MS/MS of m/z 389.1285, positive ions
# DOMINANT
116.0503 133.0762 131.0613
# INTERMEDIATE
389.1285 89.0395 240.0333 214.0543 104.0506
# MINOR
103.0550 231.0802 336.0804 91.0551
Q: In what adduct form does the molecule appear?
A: [M+H]+
Q: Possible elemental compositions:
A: C10H20Cl2F2N10 (-1.4 ppm), C18H20N4O4S (+1.8 ppm), C13H18ClF5N6 (+2.7 ppm), C17H25Cl2F3O2 (+7.4 ppm), C16H25F4O2PS (-9.5 ppm); 151 CHNOPSFCl formulas within 10 ppm
Q: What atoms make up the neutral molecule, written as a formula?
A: C18H20N4O4S
Q: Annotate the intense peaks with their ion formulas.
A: 240.0333 C10H10NO4S+; 214.0543 C9H12NO3S+; 133.0762 C8H9N2+; 131.0613 C8H7N2+; 116.0503 C8H6N+; 104.0506 C7H6N+; 103.0550 C8H7+; 89.0395 C7H5+
Q: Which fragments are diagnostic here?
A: 91.0551 = benzyl/tropylium
Q: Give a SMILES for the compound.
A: COc1ccc(CCNC(=O)NCc2ccc(C#N)cc2)cc1S(N)(=O)=O
Q: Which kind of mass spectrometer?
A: Bruker timsTOF Pro 2
Q: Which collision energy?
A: 20/40/60 eV combined
Q: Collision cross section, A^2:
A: 184.6
